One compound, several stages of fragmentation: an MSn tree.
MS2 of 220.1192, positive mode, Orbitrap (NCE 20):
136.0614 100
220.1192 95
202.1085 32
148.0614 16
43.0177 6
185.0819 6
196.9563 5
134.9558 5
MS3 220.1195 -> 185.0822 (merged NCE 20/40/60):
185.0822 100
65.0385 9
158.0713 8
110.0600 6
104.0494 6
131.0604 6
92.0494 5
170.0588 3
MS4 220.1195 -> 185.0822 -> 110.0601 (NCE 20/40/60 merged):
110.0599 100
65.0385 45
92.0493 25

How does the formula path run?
C10H14N5O+ -(H5NO)-> C10H9N4+
ADDUCT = [M+H]+
FORMULA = C10H13N5O
CLASS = Imidazopyrimidines
NP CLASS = Alkaloids > Pseudoalkaloids
NAME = trans-Zeatin
SMILES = CC(=CCNc1ncnc2nc[nH]c12)CO
REPORTED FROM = Zea mays, Solanum lycopersicum and 12 more
